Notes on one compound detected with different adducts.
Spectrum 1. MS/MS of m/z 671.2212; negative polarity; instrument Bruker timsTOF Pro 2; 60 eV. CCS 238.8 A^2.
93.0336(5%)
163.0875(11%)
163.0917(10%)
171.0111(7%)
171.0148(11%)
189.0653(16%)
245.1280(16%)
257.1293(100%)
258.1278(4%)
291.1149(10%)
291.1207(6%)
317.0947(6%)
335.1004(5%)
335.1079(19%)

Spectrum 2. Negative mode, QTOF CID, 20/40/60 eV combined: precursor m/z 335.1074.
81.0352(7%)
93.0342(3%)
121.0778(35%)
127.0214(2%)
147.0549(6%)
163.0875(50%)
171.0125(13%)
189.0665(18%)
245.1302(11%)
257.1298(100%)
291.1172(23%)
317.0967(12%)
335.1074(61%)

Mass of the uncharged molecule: 336.1142 from 671.2212 as [2M-H]-; 336.1147 from 335.1074 as [M-H]-.
Q: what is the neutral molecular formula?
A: C16H20N2O4S
Q: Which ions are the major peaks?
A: from the [2M-H]- precursor, 257.1293 C15H17N2O2-; 171.0111 C7H7O3S-; 163.0875 C9H11N2O-; 93.0336 C6H5O-
Q: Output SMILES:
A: CC(=O)Nc1cc(NC(=O)CC2(C(=O)O)CCSC2)ccc1C
